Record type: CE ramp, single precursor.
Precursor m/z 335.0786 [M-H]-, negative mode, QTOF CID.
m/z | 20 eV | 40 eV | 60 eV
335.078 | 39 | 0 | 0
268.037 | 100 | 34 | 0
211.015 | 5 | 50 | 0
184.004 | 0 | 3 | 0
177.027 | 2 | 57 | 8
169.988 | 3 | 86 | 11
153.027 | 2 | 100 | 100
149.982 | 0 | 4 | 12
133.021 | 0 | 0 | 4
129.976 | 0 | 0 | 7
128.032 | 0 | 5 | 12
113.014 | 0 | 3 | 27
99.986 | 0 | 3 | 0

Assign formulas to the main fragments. 268.037 C11H8F2N3OS-, 211.015 C9H5F2N2S-, 128.032 C6H4F2N-
Chemical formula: C15H14F2N4OS
Which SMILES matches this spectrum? CC(CC#N)N(C)C(=O)c1csc(Nc2cc(F)cc(F)c2)n1
